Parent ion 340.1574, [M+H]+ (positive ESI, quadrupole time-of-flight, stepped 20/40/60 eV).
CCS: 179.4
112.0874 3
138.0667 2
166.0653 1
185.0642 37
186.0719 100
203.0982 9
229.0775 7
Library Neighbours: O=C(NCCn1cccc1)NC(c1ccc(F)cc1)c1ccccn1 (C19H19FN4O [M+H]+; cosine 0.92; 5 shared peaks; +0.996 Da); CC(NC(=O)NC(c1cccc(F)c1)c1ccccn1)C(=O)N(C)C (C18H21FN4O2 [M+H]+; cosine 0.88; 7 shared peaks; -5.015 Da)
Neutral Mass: 339.1495
Formula: C18H18FN5O
Precursor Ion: C18H19FN5O+
Smiles: Cc1nn(C)cc1NC(=O)NC(c1cccc(F)c1)c1ccccn1
Name: 3-(1,3-dimethyl-1H-pyrazol-4-yl)-1-[(3-fluorophenyl)(pyridin-2-yl)methyl]urea
